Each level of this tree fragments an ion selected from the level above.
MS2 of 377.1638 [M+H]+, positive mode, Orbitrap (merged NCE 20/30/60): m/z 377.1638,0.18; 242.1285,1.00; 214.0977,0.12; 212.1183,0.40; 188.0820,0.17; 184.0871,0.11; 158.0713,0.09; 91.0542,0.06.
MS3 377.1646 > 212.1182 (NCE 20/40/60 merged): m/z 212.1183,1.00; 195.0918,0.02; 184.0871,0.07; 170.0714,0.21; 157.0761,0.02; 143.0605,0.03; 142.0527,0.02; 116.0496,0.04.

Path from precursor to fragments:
C18H25N4O3S+ -(C5H11NO3S)-> C13H14N3+
Molecular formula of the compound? C18H24N4O3S
Compound: N-(1-{3-cyano-5H,7H,8H-pyrano[4,3-b]pyridin-2-yl}piperidin-3-yl)-N-methylcyclopropanesulfonamide
Structure, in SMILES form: CN(C1CCCN(c2nc3c(cc2C#N)COCC3)C1)S(=O)(=O)C1CC1
